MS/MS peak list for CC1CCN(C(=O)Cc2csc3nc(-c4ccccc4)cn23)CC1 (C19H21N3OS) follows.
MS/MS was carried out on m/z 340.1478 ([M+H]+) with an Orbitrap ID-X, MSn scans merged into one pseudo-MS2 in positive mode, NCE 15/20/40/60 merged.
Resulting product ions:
340.147/100 C19H22N3OS+
241.043/54 C13H9N2OS+
117.057/14
214.056/13 C12H10N2S+
213.048/8 C12H9N2S+
175.032/7
136.112/7
148.021/4
169.076/3
